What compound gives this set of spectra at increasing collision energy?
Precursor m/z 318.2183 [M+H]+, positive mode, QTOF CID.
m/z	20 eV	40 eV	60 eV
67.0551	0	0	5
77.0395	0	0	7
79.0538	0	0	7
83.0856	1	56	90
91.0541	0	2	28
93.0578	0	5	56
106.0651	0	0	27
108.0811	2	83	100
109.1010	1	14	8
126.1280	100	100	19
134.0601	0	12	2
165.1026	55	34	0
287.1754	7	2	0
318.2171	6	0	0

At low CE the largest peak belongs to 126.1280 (C8H16N+); by high CE, 108.0811 (C7H10N+) is largest.
Q: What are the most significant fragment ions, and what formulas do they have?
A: 165.1026 C9H13N2O+; 134.0601 C8H8NO+; 126.1280 C8H16N+; 109.1010 C8H13+; 108.0811 C7H10N+; 106.0651 C7H8N+; 93.0578 C6H7N+; 91.0541 C7H7+
Q: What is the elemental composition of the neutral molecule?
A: C18H27N3O2
Q: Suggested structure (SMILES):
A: CNC(=O)c1ccc(C)c(NC(=O)C(N)CC2CCCCC2)c1
